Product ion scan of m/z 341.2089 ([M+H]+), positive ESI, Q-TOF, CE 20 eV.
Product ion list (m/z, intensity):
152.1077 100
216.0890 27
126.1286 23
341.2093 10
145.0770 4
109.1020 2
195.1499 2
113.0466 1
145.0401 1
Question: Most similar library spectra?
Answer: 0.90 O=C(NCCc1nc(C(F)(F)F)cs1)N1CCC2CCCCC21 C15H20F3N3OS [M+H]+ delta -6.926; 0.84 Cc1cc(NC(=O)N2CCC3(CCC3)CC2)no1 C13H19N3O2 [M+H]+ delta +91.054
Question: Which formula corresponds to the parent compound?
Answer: C18H24N6O
Question: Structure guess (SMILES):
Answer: CC(NC(=O)N1CCCC2CCCC21)c1nnnn1-c1ccccc1
